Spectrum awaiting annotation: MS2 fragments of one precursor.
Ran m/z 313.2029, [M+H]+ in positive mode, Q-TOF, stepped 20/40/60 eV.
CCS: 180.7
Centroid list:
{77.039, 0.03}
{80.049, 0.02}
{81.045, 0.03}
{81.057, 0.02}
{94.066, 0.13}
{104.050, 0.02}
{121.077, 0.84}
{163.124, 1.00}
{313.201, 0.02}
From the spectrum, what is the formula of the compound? C18H24N4O
Top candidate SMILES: Cc1cnc(C(=O)NC2CCCc3cn(C(C)C)nc32)cc1C
